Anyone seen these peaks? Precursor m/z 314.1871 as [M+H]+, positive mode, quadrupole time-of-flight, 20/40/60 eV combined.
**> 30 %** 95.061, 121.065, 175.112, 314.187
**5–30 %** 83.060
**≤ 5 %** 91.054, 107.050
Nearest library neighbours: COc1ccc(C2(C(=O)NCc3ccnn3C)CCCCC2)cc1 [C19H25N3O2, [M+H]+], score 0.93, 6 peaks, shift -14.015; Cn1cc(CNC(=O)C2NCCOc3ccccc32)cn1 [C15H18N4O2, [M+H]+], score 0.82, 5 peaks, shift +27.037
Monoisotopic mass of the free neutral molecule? 313.1790
Which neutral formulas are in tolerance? C12H29Cl2N5 (-0.6 ppm), C18H23N3O2 (+2.5 ppm), C12H25F2N3O4 (-4.8 ppm), C15H24F5N (-9.8 ppm); 25 CHNOPSFCl formulas within 10 ppm
Formula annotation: C18H23N3O2
Deduced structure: COc1ccc(C2(C(=O)NCc3ccnn3C)CCCC2)cc1
